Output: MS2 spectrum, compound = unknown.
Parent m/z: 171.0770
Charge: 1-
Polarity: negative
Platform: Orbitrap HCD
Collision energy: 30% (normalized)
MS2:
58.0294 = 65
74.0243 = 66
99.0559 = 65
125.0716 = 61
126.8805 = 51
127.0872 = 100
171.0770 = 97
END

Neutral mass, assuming [M-H]-: 171.0770 + 1.0073 = 172.0843 Da.
One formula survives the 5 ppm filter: C7H12N2O3, -3.0 ppm off, RDBE 3.
Proposed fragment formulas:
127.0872 C6H11N2O-, loss of carbon dioxide (CO2)
125.0716 C6H9N2O-, loss of formic acid (or H2O + CO) (CH2O2)
99.0559 C4H7N2O-, loss of C3H4O2
74.0243 C2H4NO2-, loss of C5H7NO; glycinate
58.0294 C2H4NO-, loss of C5H7NO2
So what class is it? Amino acids, peptides, and analogues
The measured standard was H-pro-gly-oh (C7H12N2O3), SMILES O=C(O)CNC(=O)C1CCCN1.
